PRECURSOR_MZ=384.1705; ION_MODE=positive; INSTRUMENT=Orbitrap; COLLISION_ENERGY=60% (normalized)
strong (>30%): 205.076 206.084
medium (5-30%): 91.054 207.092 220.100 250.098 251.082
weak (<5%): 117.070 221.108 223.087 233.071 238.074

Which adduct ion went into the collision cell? [M+H]+. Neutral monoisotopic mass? 383.1634. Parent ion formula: C24H22N3O2+. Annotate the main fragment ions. 250.098 C15H12N3O+; 207.092 C14H11N2+; 206.084 C14H10N2+; 205.076 C14H9N2+; 91.054 C7H7+. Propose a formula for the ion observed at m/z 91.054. C7H7+. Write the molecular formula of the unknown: C24H21N3O2. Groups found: amide, alcohol, benzene ring, pyridine. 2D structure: O=C(NC(CO)Cc1ccccc1)c1cc(-c2ccccn2)nc2ccccc12.
